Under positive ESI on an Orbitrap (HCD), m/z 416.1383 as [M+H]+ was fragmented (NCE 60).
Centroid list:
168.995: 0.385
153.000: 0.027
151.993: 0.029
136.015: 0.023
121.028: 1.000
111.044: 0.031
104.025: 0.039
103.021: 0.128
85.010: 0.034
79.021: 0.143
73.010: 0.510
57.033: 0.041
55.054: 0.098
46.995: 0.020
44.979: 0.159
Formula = C19H21N5O4S
Smiles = c1(C#N)c(N2CCOCC2)n[nH]c1NC(=O)c1ccc(S(=O)(=O)CC2CC2)cc1
